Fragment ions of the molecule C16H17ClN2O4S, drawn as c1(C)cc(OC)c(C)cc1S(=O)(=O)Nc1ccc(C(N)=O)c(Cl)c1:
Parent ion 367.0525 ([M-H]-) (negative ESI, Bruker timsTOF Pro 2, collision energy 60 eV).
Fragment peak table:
"Mass","height"
"107.051","14"
"119.050","11"
"135.045","54"
"136.052","10"
"166.010","26"
"169.067","100"
"208.076","46"
"209.084","29"
